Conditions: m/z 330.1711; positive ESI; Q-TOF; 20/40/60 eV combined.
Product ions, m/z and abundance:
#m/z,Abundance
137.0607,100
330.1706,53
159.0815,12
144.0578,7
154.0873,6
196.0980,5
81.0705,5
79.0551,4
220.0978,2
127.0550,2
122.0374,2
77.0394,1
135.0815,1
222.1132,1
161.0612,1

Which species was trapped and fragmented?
[M+H]+
State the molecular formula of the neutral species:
C19H23NO4
Structure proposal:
CCc1oc(C(=O)N2CC(O)CC2c2cccc(OC)c2)cc1C
